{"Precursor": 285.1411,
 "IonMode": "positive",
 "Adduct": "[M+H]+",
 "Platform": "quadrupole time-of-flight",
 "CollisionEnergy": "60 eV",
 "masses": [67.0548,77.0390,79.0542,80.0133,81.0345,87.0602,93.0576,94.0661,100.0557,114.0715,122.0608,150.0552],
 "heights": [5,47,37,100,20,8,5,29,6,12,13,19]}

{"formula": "C14H18F2N2O2", "smiles": "CC1CN(C(=O)c2onc3c2CCCC3)CCC1(F)F"}
